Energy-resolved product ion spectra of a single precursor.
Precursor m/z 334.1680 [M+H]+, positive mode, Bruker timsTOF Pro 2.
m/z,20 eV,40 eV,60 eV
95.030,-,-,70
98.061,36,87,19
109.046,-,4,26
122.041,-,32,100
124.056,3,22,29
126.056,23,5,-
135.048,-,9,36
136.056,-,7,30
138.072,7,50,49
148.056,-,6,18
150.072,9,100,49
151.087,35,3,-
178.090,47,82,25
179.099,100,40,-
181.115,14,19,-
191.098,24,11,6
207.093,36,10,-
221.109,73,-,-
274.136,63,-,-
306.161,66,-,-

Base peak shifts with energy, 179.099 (C10H12FN2+) first, then 122.041 (C7H5FN+) at the top of the ramp.
Major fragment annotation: 221.109 C12H14FN2O+; 207.093 C11H12FN2O+; 191.098 C11H12FN2+; 181.115 C10H14FN2+; 179.099 C10H12FN2+; 178.090 C10H11FN2+; 150.072 C9H9FN+; 148.056 C9H7FN+. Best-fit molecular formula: C16H20FN5O2. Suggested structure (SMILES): COCc1cn(CC(=O)N2CCN(c3ccc(F)cc3)CC2)nn1.
